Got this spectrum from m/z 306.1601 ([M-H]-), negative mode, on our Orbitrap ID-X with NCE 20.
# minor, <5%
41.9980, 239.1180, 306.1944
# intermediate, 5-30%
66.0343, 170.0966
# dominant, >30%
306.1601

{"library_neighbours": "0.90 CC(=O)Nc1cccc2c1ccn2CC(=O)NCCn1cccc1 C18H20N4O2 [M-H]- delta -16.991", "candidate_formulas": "C14H21F4N3 (+0.7 ppm), C19H21N3O (-3.5 ppm), C13H26ClN3O3 (+3.6 ppm), C11H23ClFN7 (-4.5 ppm); 9 CHNOPSFCl formulas within 5 ppm", "formula": "C19H21N3O", "fragments": "66.0343 C4H4N-", "smiles": "CC(C)c1cc(C(=O)NCCn2cccc2)c2ccccc2n1"}
